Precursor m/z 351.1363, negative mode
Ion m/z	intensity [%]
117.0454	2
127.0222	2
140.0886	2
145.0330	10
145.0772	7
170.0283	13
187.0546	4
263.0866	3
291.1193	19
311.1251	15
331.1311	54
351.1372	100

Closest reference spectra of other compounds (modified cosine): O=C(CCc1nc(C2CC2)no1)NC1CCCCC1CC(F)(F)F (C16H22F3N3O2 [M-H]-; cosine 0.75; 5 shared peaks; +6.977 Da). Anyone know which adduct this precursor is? [M-H]-. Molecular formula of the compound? C15H23F3N2O2S. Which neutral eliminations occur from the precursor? FH (hydrogen fluoride) to 331.1311. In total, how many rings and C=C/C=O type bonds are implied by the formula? 4. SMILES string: N#CC1(CS(=O)(=O)NC2CCCCC2CC(F)(F)F)CCCC1. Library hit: 1-(1-cyanocyclopentyl)-N-[(1S,2S)-2-(2,2,2-trifluoroethyl)cyclohexyl]methanesulfonamide. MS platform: Bruker timsTOF Pro 2. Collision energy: 20/40/60 eV combined. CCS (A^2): 178.0.
